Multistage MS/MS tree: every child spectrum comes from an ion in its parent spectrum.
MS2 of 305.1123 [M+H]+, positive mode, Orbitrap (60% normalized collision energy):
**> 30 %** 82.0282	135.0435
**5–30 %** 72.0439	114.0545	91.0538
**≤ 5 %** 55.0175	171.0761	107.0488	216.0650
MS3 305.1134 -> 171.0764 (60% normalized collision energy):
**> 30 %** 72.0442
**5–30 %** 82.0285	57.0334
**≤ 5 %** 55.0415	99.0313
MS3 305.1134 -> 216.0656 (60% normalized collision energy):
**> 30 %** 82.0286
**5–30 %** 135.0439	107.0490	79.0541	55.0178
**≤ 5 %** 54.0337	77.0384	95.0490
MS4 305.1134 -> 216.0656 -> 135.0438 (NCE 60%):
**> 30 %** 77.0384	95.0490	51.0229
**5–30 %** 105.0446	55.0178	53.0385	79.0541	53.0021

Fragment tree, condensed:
C15H17N2O5+ -(C3H7NO2)-> C12H10NO3+ -(C4H3NO)-> C8H7O2+
Give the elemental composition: C15H16N2O5. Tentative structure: COC(=O)c1cc(C)ccc1Oc1cc(=O)n(C)c(=O)n1C.
